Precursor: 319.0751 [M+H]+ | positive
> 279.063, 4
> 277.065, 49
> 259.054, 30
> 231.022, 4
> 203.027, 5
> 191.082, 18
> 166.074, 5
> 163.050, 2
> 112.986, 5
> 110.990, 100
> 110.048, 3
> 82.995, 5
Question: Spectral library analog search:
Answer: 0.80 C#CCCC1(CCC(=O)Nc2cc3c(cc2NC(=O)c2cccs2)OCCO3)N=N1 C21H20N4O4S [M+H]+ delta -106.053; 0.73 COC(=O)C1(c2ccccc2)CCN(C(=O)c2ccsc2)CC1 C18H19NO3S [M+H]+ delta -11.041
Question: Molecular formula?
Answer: C15H14N2O4S
Question: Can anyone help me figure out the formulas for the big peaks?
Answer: 277.065 C13H13N2O3S+, 259.054 C13H11N2O2S+, 231.022 C11H7N2O2S+, 203.027 C10H7N2OS+, 191.082 C10H11N2O2+, 166.074 C8H10N2O2+, 110.990 C5H3OS+, 82.995 C4H3S+
Question: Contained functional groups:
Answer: amide; benzene ring; thiophene
Question: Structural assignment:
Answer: CC(=O)Nc1cc2c(cc1NC(=O)c1cccs1)OCCO2
Question: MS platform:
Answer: Bruker timsTOF Pro 2
Question: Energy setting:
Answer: 20/40/60 eV combined
Question: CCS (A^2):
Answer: 170.1
